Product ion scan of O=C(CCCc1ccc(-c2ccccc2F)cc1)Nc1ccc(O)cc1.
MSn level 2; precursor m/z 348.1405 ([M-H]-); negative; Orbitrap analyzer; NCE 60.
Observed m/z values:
        mass    Intensity   Annotation
    107.0372          100      C6H5NO-
    108.0451           37      C6H6NO-
    134.0247            7     C7H4NO2-
